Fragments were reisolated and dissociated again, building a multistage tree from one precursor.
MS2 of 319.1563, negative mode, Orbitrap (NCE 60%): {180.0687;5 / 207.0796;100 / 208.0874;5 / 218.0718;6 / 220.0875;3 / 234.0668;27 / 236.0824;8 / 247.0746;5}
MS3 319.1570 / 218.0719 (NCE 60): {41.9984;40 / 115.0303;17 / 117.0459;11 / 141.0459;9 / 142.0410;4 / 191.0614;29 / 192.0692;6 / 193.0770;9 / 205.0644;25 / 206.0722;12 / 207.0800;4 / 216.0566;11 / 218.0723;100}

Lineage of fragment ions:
C19H19N4O-, minus C5H11NO gives C14H8N3-
Adduct	[M-H]-
Formula	C19H20N4O
Smiles	CN1CCCC1C(=O)Nc1ccc(-c2nc3ccccc3[nH]2)cc1
